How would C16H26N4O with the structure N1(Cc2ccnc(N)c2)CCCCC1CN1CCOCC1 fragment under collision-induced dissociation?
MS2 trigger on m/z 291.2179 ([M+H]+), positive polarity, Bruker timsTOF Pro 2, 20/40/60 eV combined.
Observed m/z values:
LARGE (over 30%)	204.150 [C12H18N3+]
MEDIUM (5 to 30%)	80.050 [C5H6N+],107.061 [C6H7N2+],150.104 [C8H12N3+],291.218 [C16H27N4O+]
SMALL (up to 5%)	121.077 [C7H9N2+]
